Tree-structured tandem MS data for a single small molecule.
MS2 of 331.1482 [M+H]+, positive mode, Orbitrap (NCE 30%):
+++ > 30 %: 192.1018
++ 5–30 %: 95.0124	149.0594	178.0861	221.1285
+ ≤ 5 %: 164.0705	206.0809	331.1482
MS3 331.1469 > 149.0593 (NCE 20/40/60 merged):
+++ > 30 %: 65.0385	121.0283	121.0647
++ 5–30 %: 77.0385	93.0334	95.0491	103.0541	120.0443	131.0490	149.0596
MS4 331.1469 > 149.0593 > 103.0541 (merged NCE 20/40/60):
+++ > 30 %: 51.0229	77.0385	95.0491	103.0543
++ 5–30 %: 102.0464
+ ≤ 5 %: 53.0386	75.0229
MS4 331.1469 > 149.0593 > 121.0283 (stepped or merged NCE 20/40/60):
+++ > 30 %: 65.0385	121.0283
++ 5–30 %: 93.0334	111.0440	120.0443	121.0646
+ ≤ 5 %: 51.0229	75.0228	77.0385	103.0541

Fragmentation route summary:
C18H23N2O2S+ -(C9H14N2S)-> C9H9O2+ -(CH2O2)-> C8H7+
C18H23N2O2S+ -(C9H14N2S)-> C9H9O2+ -(C2H4)-> C7H5O2+
formula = C18H22N2O2S
smiles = CCOc1ccccc1C(=O)NCCN1CCc2sccc2C1
